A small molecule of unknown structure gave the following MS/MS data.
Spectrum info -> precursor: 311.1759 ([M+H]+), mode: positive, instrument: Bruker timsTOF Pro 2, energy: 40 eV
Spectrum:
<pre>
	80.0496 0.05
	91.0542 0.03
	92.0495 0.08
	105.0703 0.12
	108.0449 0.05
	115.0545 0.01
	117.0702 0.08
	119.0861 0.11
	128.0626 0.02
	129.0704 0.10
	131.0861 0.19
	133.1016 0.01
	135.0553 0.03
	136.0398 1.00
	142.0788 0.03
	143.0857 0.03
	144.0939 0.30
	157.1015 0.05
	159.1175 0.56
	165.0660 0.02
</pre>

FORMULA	C19H22N2O2
SMILES	Cc1ccc(C)c(C2CCCN2C(=O)c2c[nH]c(C)cc2=O)c1
